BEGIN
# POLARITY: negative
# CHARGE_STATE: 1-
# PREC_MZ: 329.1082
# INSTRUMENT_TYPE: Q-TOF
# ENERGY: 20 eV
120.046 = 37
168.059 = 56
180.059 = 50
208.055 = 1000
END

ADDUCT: [M-H]-
NEUTRAL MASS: 330.1150
FORMULA: C16H18N4O2S
SMILES: c1ccc(C(=O)NC(=O)CSc2nnc(C3CCCC3)[nH]2)cc1
